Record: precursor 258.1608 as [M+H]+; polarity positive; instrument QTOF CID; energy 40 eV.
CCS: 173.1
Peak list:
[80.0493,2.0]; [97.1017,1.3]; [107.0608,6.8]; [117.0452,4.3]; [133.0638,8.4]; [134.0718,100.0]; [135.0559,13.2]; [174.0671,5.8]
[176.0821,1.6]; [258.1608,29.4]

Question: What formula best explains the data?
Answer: C15H19N3O
Question: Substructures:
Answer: amide; benzene ring; imidazole
Question: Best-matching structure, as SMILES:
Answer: O=C(CC1CCCCC1)Nc1ccc2nc[nH]c2c1
